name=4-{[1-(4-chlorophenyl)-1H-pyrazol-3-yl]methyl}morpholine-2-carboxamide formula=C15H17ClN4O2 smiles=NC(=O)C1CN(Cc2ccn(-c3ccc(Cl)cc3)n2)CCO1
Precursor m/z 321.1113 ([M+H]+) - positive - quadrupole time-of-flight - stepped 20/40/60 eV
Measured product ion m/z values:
peak_list <- data.frame(mz = c(111.0003, 128.0502, 129.0580, 138.0114, 150.0114, 151.0188, 155.0613, 156.0687, 164.0269, 191.0380, 321.1122),
  ab = c(9, 3, 10, 3, 6, 9, 8, 14, 5, 100, 22))
CCS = 175.5
